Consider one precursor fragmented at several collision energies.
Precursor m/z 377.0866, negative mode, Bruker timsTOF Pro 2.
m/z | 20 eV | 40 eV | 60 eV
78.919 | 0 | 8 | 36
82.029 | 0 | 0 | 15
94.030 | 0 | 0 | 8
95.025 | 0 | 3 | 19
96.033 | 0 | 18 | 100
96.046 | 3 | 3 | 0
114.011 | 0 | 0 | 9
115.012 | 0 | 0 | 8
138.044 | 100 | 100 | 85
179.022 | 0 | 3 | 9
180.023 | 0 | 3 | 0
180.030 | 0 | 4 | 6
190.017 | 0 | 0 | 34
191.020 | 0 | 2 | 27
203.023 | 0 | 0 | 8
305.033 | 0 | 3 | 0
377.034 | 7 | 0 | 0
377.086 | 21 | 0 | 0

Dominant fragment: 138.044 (C6H6N2O2-) at low energy, 96.033 (C4H4N2O-) at high energy.
Q: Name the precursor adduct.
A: [M-H]-
Q: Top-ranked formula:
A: C18H23BrN2O2
Q: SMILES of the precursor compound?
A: Cc1cc(CC(=O)NC(C)(CC(C)C)c2cccc(Br)c2)no1
